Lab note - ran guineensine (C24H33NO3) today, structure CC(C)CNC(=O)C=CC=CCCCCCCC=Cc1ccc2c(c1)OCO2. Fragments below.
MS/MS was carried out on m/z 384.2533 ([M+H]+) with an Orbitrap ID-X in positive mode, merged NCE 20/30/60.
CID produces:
ProductMz,Intensity %,ion
53.0384,6,C4H5+
57.0697,12,C4H9+
67.0540,7,C5H7+
79.0540,9,C6H7+
86.0961,37,C5H12N+
103.0540,31,C8H7+
123.0439,6,C7H7O2+
131.0490,35,C9H7O+
135.0439,100,C8H7O2+
161.0596,13,C10H9O2+
173.0600,5,C11H9O2+
175.0754,8,C11H11O2+
187.0753,10,C12H11O2+
283.1696,19,C19H23O2+
311.1644,6,C20H23O3+
384.2540,82,C24H34NO3+
